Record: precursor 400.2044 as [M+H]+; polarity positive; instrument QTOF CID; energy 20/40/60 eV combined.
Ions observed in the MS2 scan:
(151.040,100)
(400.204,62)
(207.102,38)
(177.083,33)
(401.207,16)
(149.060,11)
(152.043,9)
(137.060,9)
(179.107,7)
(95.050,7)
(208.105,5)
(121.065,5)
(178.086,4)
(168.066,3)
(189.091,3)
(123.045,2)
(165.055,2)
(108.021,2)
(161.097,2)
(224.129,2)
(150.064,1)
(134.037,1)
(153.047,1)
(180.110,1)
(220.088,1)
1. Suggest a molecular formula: C22H26FN3O3
2. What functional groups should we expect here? amide, methoxy, benzene ring, imidazole, aryl fluoride
3. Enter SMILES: COc1ccc(C(=O)NCCc2nc3cc(F)ccc3n2C)c(OCC(C)C)c1
4. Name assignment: N-[2-(5-fluoro-1-methyl-1H-1,3-benzodiazol-2-yl)ethyl]-4-methoxy-2-(2-methylpropoxy)benzamide
